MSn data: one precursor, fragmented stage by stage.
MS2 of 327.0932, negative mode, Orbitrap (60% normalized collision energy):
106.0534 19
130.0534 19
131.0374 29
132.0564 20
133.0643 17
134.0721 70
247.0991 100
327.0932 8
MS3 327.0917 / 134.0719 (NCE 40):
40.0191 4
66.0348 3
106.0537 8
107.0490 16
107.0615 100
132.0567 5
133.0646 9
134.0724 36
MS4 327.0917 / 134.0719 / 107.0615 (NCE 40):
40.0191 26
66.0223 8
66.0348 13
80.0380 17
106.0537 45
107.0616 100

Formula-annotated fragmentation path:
C16H15N4O2S-, minus C9H7NO2S gives C7H8N3-, minus CHN gives C6H7N2-
Adduct	[M-H]-
Formula	C16H16N4O2S
Smiles	Cn1ccc2cccc(S(=O)(=O)Nc3cnc(C4CC4)nc3)c21
